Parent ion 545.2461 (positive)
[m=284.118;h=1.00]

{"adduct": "[2M+Na]+", "neutral_mass": "261.1277", "formula": "C14H16FN3O", "instrument": "Bruker timsTOF Pro 2", "collision_energy": "20 eV", "ccs": "228.9"}
